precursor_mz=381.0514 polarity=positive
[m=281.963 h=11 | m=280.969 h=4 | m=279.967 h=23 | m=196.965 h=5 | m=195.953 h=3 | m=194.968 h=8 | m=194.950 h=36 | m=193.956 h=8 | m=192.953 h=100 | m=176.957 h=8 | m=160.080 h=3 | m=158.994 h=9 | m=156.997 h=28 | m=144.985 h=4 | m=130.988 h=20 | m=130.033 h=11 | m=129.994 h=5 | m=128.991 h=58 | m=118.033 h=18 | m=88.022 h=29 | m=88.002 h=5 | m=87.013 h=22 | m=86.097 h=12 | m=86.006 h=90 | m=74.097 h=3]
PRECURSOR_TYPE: [M+H]+
Possible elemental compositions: C9H14Cl2N10OS (-2.3 ppm), C14H18ClFN2O3S2 (+2.6 ppm), C19H18Cl2O2S (+9.6 ppm); 202 CHNOPSFCl formulas within 10 ppm
Proposed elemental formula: C14H18ClFN2O3S2
Which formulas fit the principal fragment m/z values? 279.967 C9H8ClFNO2S2+, 160.080 C7H14NOS+, 118.033 C4H8NOS+, 88.022 C3H6NS+, 86.097 C5H12N+, 86.006 C3H4NS+, 74.097 C4H12N+
Degrees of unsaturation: 6
What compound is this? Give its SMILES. CC(C)N(C)C(=O)C1CSCN1S(=O)(=O)c1cc(F)ccc1Cl
Instrument: Bruker timsTOF Pro 2
CE: 40 eV
CCS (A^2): 174.9
